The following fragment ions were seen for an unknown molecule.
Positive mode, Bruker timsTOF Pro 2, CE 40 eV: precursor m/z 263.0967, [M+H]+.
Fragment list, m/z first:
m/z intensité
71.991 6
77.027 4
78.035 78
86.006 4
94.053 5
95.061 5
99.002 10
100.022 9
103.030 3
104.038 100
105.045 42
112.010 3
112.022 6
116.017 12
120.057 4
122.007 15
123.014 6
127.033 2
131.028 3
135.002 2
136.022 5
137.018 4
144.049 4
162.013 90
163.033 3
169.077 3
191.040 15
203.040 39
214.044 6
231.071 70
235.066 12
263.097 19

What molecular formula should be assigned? C12H14N4OS. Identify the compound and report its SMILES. C1(OC)CCN(c2nnc(-c3ccccn3)s2)C1. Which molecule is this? 2-{5-[(3R)-3-methoxypyrrolidin-1-yl]-1,3,4-thiadiazol-2-yl}pyridine.
